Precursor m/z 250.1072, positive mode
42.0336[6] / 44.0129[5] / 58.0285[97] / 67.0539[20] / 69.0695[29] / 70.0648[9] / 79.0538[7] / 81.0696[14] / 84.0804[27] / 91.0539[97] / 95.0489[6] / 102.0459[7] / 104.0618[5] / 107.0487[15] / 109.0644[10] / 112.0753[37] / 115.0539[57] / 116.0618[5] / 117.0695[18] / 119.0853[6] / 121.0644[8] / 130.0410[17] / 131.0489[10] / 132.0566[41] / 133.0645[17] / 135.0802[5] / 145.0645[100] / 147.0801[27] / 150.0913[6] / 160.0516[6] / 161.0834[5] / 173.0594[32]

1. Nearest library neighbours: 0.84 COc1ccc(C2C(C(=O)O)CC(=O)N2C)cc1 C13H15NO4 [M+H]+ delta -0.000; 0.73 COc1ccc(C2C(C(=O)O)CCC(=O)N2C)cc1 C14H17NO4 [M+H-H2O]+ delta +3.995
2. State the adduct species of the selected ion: [M+H]+
3. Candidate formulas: C13H15NO4 (-0.7 ppm), C8H16ClN5O2 (+2.7 ppm), C7H16N5O3P (+3.4 ppm); 6 CHNOPSFCl formulas within 5 ppm
4. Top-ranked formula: C13H15NO4
5. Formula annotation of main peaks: 145.0645 C10H9O+, 132.0566 C9H8O+, 115.0539 C9H7+, 91.0539 C7H7+, 58.0285 C2H4NO+
6. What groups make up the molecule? carboxylic acid; lactam; methoxy; benzene ring
7. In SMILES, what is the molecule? COc1cccc(C2C(C(=O)O)CC(=O)N2C)c1
8. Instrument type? Orbitrap ID-X
9. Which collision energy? NCE 60
